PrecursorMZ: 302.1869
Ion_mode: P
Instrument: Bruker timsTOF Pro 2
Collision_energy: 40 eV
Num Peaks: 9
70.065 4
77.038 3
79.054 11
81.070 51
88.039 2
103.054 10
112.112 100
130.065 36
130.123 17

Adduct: [M+H]+
Formula: C17H23N3O2
Groups: alcohol; nitrile; urea; benzene ring
Smiles: CC(NC(=O)N(C)CC1CCCC1O)c1cccc(C#N)c1
